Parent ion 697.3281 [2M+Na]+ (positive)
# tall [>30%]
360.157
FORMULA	C21H23NO3
FRAGMENTS	360.157 C21H23NNaO3+
INSTRUMENT	Bruker timsTOF Pro 2
COLLISION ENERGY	20/40/60 eV combined
CCS	261.8
